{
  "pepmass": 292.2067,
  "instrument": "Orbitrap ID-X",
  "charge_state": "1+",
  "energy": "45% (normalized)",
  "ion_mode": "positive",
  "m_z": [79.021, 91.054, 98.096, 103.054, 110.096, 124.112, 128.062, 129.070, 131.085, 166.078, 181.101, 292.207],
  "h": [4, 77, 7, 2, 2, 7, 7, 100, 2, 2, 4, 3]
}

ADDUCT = [M+H-H2O]+
FORMULA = C21H27NO
FRAGMENTS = 129.070 C10H9+, 128.062 C10H8+, 124.112 C8H14N+, 98.096 C6H12N+, 91.054 C7H7+
CLASS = Diphenylmethanes
SMILES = OC(CCCN1CCCCC1)(c1ccccc1)c1ccccc1
NAME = Diphenidol
